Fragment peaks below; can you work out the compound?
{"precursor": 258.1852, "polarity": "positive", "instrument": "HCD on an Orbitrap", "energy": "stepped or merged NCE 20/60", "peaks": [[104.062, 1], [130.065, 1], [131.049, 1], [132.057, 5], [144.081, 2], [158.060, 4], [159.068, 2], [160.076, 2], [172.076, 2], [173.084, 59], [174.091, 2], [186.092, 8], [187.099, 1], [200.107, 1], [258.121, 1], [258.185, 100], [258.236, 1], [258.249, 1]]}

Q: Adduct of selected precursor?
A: [M+H]+
Q: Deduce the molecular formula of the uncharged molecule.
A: C17H23NO
Q: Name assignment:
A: Schinifoline
Q: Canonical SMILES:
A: CCCCCCCc1cc(=O)c2ccccc2n1C
Q: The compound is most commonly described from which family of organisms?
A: Rutaceae
